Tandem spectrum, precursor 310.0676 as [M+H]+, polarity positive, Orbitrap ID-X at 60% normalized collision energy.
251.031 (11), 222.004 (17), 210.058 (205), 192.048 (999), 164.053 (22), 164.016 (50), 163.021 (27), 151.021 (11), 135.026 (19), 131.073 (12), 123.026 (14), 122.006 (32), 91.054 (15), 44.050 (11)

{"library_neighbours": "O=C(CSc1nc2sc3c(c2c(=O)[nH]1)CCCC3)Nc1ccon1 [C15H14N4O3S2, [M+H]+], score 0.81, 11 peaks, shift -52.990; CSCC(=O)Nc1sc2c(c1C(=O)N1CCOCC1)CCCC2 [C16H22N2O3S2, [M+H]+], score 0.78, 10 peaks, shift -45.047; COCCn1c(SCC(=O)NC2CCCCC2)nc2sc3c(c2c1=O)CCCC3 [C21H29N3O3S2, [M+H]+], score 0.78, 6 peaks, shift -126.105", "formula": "C13H15N3O2S2", "smiles": "CNC(=O)CSc1nc2sc3c(c2c(=O)[nH]1)CCCC3"}
